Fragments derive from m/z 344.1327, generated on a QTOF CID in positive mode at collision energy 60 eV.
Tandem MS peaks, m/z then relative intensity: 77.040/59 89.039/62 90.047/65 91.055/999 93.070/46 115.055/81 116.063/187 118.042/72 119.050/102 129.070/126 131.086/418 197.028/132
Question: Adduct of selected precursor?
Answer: [M+H]+
Question: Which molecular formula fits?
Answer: C19H21NO3S
Question: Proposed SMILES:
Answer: Cc1ccc(C(=O)NC2(C)Cc3ccccc3C2)cc1S(C)(=O)=O
